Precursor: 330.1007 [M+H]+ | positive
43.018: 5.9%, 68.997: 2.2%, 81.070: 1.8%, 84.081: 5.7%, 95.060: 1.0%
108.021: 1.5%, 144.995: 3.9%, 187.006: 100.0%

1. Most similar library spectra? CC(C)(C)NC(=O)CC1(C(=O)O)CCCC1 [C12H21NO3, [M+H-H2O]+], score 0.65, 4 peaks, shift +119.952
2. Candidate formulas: C14H19NO6S (+0.4 ppm), C16H16N3O3P (+1.5 ppm), C15H20FNO2S2 (+4.5 ppm), C12H16ClF4N3O (+4.9 ppm); 29 CHNOPSFCl formulas within 5 ppm
3. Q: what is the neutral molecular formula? C14H19NO6S
4. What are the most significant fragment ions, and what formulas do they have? 187.006 C7H7O4S+, 84.081 C5H10N+, 43.018 C2H3O+
5. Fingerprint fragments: 84.081 = tetrahydropyridinium (piperidine type)
6. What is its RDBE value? 6
7. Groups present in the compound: carboxylic acid, amide, sulfone, piperidine, furan
8. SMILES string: Cc1oc(C(=O)N2CCCCC2CC(=O)O)cc1S(C)(=O)=O
9. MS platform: Orbitrap ID-X
10. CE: 60% (normalized)
